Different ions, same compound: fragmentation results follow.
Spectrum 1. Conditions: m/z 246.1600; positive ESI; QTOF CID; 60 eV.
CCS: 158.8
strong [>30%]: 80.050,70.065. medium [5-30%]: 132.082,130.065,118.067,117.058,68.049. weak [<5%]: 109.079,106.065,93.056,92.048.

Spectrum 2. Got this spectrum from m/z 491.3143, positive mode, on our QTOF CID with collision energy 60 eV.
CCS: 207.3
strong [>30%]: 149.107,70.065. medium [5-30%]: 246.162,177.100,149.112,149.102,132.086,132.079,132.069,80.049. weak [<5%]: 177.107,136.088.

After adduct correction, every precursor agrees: 245.1527 from 246.1600 as [M+H]+; 245.1535 from 491.3143 as [2M+H]+.
What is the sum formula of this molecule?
C14H19N3O
What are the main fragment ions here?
from the [M+H]+ precursor, 130.065 C9H8N+; 118.067 C8H8N+; 117.058 C8H7N+; 80.050 C5H6N+; 70.065 C4H8N+
Annotation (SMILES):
C1CC(c2cccnc2)N(C(=O)C2CCCN2)C1
